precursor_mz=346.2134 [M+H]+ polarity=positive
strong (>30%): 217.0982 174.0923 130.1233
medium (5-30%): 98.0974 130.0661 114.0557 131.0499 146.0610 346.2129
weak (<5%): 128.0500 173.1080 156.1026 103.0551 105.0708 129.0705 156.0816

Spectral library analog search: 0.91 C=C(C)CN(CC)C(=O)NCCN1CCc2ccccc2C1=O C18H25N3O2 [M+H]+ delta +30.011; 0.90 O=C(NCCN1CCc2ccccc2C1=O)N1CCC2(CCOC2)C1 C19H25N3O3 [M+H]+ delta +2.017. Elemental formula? C19H27N3O3. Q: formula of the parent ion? C19H28N3O3+. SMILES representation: COC1CCN(C(=O)NCCN2CCc3ccccc3C2=O)C(C)C1. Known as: 4-methoxy-2-methyl-N-[2-(1-oxo-1,2,3,4-tetrahydroisoquinolin-2-yl)ethyl]piperidine-1-carboxamide. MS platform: Bruker timsTOF Pro 2. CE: stepped 20/40/60 eV. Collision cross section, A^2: 188.2.
